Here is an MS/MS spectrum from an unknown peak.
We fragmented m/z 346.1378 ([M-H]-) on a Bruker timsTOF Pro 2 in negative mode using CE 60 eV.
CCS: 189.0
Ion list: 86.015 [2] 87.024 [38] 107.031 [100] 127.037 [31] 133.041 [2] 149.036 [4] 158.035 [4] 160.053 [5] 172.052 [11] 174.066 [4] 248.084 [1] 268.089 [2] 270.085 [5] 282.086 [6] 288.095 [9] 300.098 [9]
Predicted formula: C18H19F2N3O2. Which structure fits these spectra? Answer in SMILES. Cc1nc(N2CCOCC2)ccc1NC(=O)c1cccc(C(F)F)c1.
